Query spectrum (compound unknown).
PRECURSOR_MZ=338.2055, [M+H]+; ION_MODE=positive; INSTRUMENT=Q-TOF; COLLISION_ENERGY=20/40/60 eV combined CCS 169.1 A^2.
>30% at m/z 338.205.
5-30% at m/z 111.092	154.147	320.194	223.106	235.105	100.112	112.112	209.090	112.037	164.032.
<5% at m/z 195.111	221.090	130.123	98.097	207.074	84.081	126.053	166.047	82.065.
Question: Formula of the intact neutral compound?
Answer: C15H26F3N3O2
Question: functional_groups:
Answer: lactam, alcohol, tertiary amine, trifluoromethyl
Question: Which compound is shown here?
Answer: 3-[4-(2-hydroxy-2-methylpropyl)-1,4-diazepan-1-yl]-1-(2,2,2-trifluoroethyl)pyrrolidin-2-one
Question: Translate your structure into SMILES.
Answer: CC(C)(O)CN1CCCN(C2CCN(CC(F)(F)F)C2=O)CC1
